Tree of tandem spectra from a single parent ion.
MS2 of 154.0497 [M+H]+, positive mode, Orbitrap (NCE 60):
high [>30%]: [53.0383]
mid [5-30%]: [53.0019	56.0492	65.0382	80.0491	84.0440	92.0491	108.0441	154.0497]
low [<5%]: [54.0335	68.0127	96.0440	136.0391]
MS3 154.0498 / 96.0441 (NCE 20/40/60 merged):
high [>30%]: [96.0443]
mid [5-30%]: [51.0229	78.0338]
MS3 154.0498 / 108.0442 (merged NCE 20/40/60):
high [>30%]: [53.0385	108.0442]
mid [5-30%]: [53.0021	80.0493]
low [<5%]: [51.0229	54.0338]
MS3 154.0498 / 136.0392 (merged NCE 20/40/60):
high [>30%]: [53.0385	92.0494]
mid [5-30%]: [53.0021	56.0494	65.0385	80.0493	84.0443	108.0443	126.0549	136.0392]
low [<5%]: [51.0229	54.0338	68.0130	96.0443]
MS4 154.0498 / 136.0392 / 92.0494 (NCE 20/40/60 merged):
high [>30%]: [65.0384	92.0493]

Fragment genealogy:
C7H8NO3+, minus C2H2O2 gives C5H6NO+
C7H8NO3+, minus CH2O2 gives C6H6NO+
C7H8NO3+, minus H2O gives C7H6NO2+, minus CO2 gives C6H6N+
1. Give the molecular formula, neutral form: C7H7NO3
2. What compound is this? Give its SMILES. OC(=O)c1c[nH]cc(C)c1=O
